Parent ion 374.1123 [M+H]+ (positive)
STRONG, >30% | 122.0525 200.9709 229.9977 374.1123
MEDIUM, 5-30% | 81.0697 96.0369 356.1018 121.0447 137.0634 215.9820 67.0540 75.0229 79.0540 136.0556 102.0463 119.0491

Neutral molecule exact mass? 373.1053
Assigned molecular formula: C17H25BrFNO2
Which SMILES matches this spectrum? OCC(CNCC(O)c1ccc(F)c(Br)c1)CC1CCCC1
Which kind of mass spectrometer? Orbitrap ID-X, MSn scans merged into one pseudo-MS2
Which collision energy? merged NCE 20/30/40/60
